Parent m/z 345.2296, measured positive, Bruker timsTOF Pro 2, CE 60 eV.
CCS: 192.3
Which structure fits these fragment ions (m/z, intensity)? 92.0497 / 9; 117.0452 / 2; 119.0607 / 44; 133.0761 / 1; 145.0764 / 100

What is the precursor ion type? [M+H]+. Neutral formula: C19H28N4O2. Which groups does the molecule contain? tertiary amine; carbamate; pyridine; piperidine; imidazole. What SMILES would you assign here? Cc1ccc2nc(CN3CCC(NC(=O)OC(C)(C)C)CC3)cn2c1.
